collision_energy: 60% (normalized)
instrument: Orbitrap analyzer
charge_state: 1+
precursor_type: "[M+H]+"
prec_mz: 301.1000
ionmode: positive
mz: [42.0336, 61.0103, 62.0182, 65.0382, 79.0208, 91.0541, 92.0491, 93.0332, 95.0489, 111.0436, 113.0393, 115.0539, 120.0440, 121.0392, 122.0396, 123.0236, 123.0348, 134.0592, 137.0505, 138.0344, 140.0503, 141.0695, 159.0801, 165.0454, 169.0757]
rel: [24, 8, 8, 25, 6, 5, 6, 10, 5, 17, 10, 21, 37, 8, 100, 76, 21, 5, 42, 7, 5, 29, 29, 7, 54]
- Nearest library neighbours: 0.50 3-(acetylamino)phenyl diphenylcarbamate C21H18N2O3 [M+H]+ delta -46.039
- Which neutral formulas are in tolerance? C8H20N4O4S2 (+0.4 ppm), C16H16N2O2S (-1.8 ppm), C7H18FN6O2PS (-2.1 ppm), C9H13FN8OS (+3.4 ppm), C24H12 (-3.9 ppm); 25 CHNOPSFCl formulas within 5 ppm
- Molecular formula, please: C16H16N2O2S
- Sum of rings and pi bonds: 10
- Which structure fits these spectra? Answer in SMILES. Cc1ccc2cc(S(=O)(=O)n3nc(C)cc3C)ccc2c1
